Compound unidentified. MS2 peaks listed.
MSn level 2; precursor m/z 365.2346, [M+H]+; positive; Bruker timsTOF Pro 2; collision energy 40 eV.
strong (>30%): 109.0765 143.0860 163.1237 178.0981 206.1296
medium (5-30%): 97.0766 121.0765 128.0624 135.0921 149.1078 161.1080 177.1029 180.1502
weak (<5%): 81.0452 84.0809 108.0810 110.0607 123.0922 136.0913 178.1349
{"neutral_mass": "364.2263", "fragments": "206.1296 C11H16N3O+, 178.0981 C9H12N3O+, 163.1237 C10H15N2+, 161.1080 C10H13N2+, 149.1078 C9H13N2+, 143.0860 C11H11+, 135.0921 C8H11N2+, 109.0765 C6H9N2+", "formula": "C22H28N4O", "rdbe": "11", "smiles": "c1c(C2CCN(C(=O)NC3C4CCc5ccccc5C43)CC2)cnn1CC"}
